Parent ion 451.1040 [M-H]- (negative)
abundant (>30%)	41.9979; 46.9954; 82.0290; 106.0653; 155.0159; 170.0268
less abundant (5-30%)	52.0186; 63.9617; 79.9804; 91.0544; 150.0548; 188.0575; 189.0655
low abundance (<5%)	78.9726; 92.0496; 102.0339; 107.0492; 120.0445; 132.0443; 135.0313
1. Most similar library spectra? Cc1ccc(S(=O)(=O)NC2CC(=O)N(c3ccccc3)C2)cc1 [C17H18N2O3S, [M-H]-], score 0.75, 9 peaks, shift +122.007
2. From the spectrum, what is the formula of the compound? C20H25ClN4O2S2
3. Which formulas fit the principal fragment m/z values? 46.9954 CH3S-, 41.9979 CNO-
4. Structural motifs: amide, thioether, benzene ring, pyrimidine, aryl chloride
5. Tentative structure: CCCSc1ncc(Cl)c(C(=O)NC(CCSC)C(=O)Nc2ccc(C)cc2)n1
6. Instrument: Orbitrap ID-X
7. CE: 60% (normalized)
